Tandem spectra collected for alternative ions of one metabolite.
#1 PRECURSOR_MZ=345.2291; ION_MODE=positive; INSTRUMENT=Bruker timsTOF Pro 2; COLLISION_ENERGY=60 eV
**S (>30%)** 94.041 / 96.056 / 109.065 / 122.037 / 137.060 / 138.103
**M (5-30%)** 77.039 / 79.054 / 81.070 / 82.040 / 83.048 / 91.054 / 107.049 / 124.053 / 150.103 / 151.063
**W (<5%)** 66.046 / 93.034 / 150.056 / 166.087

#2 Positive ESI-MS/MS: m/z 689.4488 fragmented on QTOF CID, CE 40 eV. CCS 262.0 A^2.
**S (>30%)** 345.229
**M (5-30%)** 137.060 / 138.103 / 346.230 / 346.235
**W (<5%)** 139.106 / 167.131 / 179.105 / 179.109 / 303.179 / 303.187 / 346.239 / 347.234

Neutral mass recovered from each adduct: 344.2218 from 345.2291 as [M+H]+; 344.2208 from 689.4488 as [2M+H]+.
What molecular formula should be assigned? C19H28N4O2. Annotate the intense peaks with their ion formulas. from the [2M+H]+ precursor, 345.229 C19H29N4O2+; 138.103 C7H12N3+; 137.060 C8H9O2+. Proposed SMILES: COc1cccc(CNCc2nnc3n2CCCCC3)c1OC(C)C.
